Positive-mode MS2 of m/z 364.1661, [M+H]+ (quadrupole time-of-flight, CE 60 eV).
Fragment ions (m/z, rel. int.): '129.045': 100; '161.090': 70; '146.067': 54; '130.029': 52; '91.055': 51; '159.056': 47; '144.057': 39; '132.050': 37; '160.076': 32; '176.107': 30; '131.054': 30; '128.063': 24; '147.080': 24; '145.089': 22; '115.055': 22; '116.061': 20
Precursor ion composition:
C21H22N3O3+
What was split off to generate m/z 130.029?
C13H18N2O2
Which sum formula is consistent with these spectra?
C21H21N3O3
What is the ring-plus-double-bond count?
13
Resolved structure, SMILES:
COc1cccc2c1CCN(C(=O)Cn1cnc3ccccc3c1=O)CC2
